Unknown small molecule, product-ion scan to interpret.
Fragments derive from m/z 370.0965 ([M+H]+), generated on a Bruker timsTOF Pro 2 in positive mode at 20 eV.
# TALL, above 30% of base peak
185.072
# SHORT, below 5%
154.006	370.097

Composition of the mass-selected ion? C19H17ClN3O3+. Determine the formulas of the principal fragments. 185.072 C11H9N2O+. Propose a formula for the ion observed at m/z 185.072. C11H9N2O+. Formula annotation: C19H16ClN3O3. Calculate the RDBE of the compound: 13. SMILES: COC(=O)c1ccc(NC(=O)c2cc(C)n(-c3ccccc3)n2)cc1Cl.
